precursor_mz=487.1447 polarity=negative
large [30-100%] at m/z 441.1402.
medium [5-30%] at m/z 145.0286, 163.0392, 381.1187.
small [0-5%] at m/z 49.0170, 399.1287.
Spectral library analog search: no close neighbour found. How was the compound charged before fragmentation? [M+HCOO]-. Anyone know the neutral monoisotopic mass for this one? 442.1475. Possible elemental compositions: C15H27ClN4O9 (-0.4 ppm), C20H26O11 (-2.3 ppm), C21H30O6S2 (-4.3 ppm); 126 CHNOPSFCl formulas within 5 ppm. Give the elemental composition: C20H26O11. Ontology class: Lipids and lipid-like molecules > Glycerolipids. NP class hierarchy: Shikimates and Phenylpropanoids / Phenylpropanoids (C6-C3) / Cinnamic acids and derivatives. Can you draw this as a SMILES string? CC(=O)OCC(COC1OC(CO)C(O)C(O)C1O)OC(=O)C=Cc1ccc(O)cc1. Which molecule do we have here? Regaloside I. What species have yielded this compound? Lilium auratum. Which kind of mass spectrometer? Orbitrap ID-X. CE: NCE 20.
